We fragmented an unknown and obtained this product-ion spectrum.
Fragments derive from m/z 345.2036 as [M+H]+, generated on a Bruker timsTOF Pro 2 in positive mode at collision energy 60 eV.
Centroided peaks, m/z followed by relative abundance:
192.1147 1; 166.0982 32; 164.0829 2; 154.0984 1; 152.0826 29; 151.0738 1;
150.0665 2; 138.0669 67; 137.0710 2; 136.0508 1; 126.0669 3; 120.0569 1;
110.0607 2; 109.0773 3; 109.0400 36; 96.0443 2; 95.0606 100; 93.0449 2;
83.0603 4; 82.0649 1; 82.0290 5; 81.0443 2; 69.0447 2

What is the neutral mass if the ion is [M+H]+? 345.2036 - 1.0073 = 344.1963 Da.
Taking C17H24N6O2 from the 37 candidates at 10 ppm (+0.7 ppm error, RDBE 9).
The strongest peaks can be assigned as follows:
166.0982 C8H12N3O+, loss of C9H13N3O
152.0826 C7H10N3O+, loss of C10H15N3O
138.0669 C6H8N3O+, loss of C11H17N3O
109.0400 C5H5N2O+, loss of C12H20N4O
95.0606 C5H7N2+, loss of C12H18N4O2
83.0603 C4H7N2+, loss of C13H18N4O2
82.0290 C4H4NO+, loss of C13H21N5O
Cleaved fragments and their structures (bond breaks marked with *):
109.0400 *c1nccc(OC)n1
95.0606 *Cc1cnn(C)c1
83.0603 *c1cnn(C)c1
Verdict: 1-[4-(4-methoxypyrimidin-2-yl)-1,4-diazepan-1-yl]-3-(1-methyl-1H-pyrazol-4-yl)propan-1-one, formula C17H24N6O2, SMILES COc1ccnc(N2CCCN(C(=O)CCc3cnn(C)c3)CC2)n1.
